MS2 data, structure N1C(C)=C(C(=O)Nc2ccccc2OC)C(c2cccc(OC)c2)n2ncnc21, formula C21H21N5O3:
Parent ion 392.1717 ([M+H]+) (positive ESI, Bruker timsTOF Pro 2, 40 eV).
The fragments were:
mz | height
:--- | :---
85.0510 | 48
109.0509 | 141
111.0303 | 79
129.0698 | 26
142.0424 | 31
148.0761 | 149
157.0649 | 64
161.0596 | 40
170.0368 | 33
185.0601 | 999
227.0886 | 25
237.0768 | 48
238.0842 | 52
241.1084 | 25
242.1172 | 31
252.0972 | 43
254.0803 | 35
269.1041 | 216
278.0798 | 25
293.1047 | 26
